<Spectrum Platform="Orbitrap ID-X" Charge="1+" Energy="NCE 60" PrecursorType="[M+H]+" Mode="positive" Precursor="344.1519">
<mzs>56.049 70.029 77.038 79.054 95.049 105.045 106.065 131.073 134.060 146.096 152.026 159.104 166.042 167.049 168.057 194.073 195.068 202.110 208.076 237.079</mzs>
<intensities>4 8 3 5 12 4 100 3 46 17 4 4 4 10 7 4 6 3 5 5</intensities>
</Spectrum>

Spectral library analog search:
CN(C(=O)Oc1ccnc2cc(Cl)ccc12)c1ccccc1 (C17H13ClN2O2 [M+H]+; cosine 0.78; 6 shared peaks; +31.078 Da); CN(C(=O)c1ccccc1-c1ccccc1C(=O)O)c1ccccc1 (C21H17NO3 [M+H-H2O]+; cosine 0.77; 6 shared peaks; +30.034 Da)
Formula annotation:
C19H22ClN3O
Degree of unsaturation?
10
Structure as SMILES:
CN(C(=O)N1CCN(c2ccc(C)c(Cl)c2)CC1)c1ccccc1
